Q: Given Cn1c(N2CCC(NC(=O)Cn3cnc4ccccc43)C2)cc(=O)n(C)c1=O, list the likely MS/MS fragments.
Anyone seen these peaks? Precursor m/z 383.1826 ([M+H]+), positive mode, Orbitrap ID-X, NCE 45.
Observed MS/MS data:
over 30%: m/z 159.0553 [C9H7N2O+],176.0820 [C9H10N3O+],208.1082 [C10H14N3O2+],245.1399 [C13H17N4O+]
5 to 30%: m/z 71.0603,82.0287 [C4H4NO+],87.0916 [C4H11N2+],119.0604 [C7H7N2+],131.0604 [C8H7N2+],150.0549,151.0866,228.1134 [C13H14N3O+],235.1192 [C11H15N4O2+],271.1193,383.1826 [C19H23N6O3+]
up to 5%: m/z 132.0683 [C8H8N2+],168.0768 [C7H10N3O2+],237.1347 [C11H17N4O2+],251.1142 [C11H15N4O3+],295.1195
